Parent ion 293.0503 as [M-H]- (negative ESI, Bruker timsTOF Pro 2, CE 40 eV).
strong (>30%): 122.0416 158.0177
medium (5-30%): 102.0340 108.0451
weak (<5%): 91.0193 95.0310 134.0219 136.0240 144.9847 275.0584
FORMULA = C14H12ClFN2O2
SMILES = Cc1ccc(C(=O)N(C)c2ccc(F)c(Cl)c2)c(=O)[nH]1
